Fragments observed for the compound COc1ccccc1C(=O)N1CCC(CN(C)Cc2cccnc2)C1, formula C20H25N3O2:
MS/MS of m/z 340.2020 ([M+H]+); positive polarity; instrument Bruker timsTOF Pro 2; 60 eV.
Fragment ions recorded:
M/Z;Relative;ion
135.0445;100;C8H7O2+
77.0386;65;C6H5+
92.0258;21;
79.0541;7;C6H7+
92.0495;7;C6H6N+
105.0337;6;C7H5O+
120.0205;5;
94.0652;3;C6H8N+
